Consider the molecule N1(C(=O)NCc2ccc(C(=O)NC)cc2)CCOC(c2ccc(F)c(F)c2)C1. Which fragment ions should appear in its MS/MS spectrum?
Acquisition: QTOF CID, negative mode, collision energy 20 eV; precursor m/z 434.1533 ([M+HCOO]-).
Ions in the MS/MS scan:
{"msms": {"388.148": [100, "C20H20F2N3O3-"], "232.109": [4, "C12H14N3O2-"], "198.074": [43, "C10H10F2NO-"], "189.067": [49, "C10H9N2O2-"], "158.061": [4, "C10H8NO-"], "155.031": [11, "C8H5F2O-"]}}
CCS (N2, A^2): 201.0
